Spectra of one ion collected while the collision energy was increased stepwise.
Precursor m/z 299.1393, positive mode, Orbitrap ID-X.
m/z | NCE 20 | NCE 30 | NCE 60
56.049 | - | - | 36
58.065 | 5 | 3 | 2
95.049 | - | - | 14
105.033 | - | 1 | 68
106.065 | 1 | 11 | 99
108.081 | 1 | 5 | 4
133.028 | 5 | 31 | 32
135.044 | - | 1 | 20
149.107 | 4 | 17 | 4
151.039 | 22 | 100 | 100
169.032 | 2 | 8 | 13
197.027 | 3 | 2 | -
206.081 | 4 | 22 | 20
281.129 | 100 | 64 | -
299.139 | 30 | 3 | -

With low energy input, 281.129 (C17H17N2O2+) is the prominent product ion; with high energy input, 151.039 (C8H7O3+) is.
- which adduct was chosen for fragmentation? [M+H]+
- Based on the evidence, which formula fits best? C17H18N2O3
- Structure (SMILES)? C1COc2c(cccc2C(=O)O)CN1CCc1cccnc1
